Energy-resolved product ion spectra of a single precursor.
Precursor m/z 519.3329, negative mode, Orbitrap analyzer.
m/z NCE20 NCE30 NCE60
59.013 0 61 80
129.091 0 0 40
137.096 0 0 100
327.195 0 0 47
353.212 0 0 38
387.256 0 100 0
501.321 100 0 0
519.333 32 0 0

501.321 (C30H45O6-) rules the low-energy spectrum, and 137.096 (C9H13O-) rules the high-energy one.
1. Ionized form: [M-H]-
2. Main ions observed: 501.321 C30H45O6-; 387.256 C24H35O4-; 353.212 C23H29O3-; 327.195 C21H27O3-; 137.096 C9H13O-; 129.091 C7H13O2-; 59.013 C2H3O2-
3. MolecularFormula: C30H48O7
4. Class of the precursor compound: Lipids and lipid-like molecules > Steroids and steroid derivatives
5. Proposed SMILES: CC(C)(O)CCC(=O)C(C)(O)C1C(O)CC2(C)C3CC=C4C(CC(O)C(O)C4(C)C)C3(C)C(=O)CC12C
6. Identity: Cucurbitacin IIb
7. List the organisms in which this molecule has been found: Hemsleya pengxianensis, Hemsleya macrosperma, Hemsleya graciliflora, Hemsleya dolichocarpa and others
